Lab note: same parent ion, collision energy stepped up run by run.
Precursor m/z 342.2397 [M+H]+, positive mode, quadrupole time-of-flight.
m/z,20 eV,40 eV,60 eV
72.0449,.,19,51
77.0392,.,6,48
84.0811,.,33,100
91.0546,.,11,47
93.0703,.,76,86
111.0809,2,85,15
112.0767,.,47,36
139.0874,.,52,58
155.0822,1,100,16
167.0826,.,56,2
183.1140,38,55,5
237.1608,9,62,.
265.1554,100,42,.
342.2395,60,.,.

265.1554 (C14H21N2O3+) dominates at low energy and 84.0811 (C5H10N+) at high energy.
{"fragments": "265.1554 C14H21N2O3+; 237.1608 C13H21N2O2+; 183.1140 C9H15N2O2+; 167.0826 C8H11N2O2+; 155.0822 C7H11N2O2+; 139.0874 C7H11N2O+; 112.0767 C6H10NO+; 111.0809 C7H11O+", "formula": "C17H31N3O4", "smiles": "COC(=O)C(CNC(=O)C1CCCN(C(=O)N(C)C)C1)CC(C)C"}
